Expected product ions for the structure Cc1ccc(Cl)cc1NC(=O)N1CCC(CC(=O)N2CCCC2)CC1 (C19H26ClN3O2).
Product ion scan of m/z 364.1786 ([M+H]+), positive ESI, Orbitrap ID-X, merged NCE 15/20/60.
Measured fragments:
> 30 %	98.0600 [C5H8NO+], 223.1442 [C12H19N2O2+]
5–30 %	55.0542 [C4H7+], 72.0807 [C4H10N+], 82.0651 [C5H8N+], 180.1385 [C11H18NO+], 364.1790 [C19H27ClN3O2+]
≤ 5 %	70.0651 [C4H8N+], 126.0913 [C7H12NO+]
